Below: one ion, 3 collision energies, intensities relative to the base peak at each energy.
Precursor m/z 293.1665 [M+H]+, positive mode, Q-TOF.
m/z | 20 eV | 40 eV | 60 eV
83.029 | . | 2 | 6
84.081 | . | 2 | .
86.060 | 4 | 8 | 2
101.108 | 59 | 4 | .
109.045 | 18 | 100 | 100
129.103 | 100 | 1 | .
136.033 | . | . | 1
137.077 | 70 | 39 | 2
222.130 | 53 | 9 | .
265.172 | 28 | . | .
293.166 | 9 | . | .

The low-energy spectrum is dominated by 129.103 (C6H13N2O+), the high-energy spectrum by 109.045 (C7H6F+).
{"fragments": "265.172 C15H22FN2O+, 222.130 C13H17FNO+, 137.077 C9H10F+, 129.103 C6H13N2O+, 109.045 C7H6F+, 101.108 C5H13N2+", "formula": "C16H21FN2O2", "smiles": "CCC(C(=O)N1CCCNC(=O)C1C)c1ccc(F)cc1"}
